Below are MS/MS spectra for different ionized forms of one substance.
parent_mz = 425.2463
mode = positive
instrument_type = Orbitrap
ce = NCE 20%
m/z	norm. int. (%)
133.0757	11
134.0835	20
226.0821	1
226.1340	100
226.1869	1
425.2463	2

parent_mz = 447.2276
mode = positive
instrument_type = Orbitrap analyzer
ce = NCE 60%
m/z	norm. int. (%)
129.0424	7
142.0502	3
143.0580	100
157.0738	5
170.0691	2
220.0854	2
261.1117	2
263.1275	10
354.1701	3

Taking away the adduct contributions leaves 424.2390 from 425.2463 as [M+H]+; 424.2384 from 447.2276 as [M+Na]+.
Question: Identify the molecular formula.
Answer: C26H28N6
Question: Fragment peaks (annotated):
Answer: from the [M+H]+ precursor, 226.1340 C14H16N3+, 134.0835 C8H10N2+, 133.0757 C8H9N2+
Question: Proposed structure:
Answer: n1ccccc1CN(CCN(Cc1ccccn1)Cc1ccccn1)Cc1ccccn1
Question: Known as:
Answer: TPEN
